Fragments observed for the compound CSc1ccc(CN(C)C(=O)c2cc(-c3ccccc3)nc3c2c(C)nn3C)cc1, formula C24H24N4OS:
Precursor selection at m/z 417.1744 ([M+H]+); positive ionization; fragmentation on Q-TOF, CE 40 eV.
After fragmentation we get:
mz[122.0189]=3 = C7H6S+
mz[137.0426]=100 = C8H9S+
mz[139.0392]=5
mz[166.0689]=4 = C9H12NS+
mz[222.1025]=6 = C14H12N3+
mz[223.1110]=29
mz[224.1185]=68 = C14H14N3+
mz[250.0978]=6 = C15H12N3O+
mz[279.1241]=16 = C16H15N4O+
mz[281.1385]=6 = C16H17N4O+
mz[401.1430]=5 = C23H21N4OS+
mz[417.1748]=44 = C24H25N4OS+
CCS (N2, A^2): 197.1
